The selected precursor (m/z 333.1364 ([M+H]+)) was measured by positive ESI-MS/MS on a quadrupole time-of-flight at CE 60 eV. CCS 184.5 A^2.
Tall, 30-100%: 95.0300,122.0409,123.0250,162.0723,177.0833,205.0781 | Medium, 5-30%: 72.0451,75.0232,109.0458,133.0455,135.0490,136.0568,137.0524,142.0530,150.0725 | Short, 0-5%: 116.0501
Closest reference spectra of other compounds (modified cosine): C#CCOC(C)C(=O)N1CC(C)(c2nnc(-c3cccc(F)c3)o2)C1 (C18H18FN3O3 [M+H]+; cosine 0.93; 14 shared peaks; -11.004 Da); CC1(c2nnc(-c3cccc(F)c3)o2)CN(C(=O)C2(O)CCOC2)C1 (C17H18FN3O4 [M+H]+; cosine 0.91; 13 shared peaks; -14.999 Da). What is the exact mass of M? 332.1285. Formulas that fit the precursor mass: C16H17FN4O3 (+2.0 ppm), C11H23F2N2O5P (-6.4 ppm), C9H20N10S2 (-6.8 ppm), C14H16F4N4O (+9.3 ppm), C13H18F6N2O (-9.7 ppm); 65 CHNOPSFCl formulas within 10 ppm. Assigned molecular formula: C16H17FN4O3. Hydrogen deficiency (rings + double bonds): 10. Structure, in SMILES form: c1(-c2cccc(F)c2)nnc(C2(C)CN(C(=O)C3(O)CNC3)C2)o1. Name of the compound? 3-{3-[5-(3-fluorophenyl)-1,3,4-oxadiazol-2-yl]-3-methylazetidine-1-carbonyl}azetidin-3-ol.
